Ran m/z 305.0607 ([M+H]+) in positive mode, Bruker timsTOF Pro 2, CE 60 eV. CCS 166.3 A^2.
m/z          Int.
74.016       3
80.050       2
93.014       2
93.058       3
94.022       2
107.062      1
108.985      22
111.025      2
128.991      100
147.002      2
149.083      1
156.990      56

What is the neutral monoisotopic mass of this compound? 304.0527
What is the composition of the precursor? C14H11ClFN4O+
Which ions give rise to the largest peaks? 128.991 C6H3ClF+
m/z 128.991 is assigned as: C6H3ClF+
What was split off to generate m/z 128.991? C8H8N4O
MolecularFormula: C14H10ClFN4O
Calculate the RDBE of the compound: 11
Detected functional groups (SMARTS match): amide, benzene ring, pyridine, aryl fluoride, aryl chloride
Best-matching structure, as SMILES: Cc1ccn2c(NC(=O)c3cc(F)ccc3Cl)nnc2c1
What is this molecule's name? 2-chloro-5-fluoro-N-{7-methyl-[1,2,4]triazolo[4,3-a]pyridin-3-yl}benzamide
